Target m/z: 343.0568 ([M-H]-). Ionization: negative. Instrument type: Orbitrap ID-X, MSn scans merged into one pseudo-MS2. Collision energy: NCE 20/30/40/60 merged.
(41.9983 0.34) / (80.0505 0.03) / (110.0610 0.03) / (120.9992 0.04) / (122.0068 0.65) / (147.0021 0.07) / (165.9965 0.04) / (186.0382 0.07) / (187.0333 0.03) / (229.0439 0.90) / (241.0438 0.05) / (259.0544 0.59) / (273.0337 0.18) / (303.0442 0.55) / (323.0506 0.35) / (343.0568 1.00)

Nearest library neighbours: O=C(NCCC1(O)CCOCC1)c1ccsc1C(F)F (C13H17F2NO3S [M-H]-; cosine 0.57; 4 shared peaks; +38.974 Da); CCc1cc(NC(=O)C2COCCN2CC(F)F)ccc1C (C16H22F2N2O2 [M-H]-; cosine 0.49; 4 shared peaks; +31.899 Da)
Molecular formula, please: C14H14F2N2O4S
Functional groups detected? carboxylic acid, amide, thiophene
Proposed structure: O=C(NC1CCOCCC1(F)F)c1cc2sc(C(=O)O)cc2[nH]1
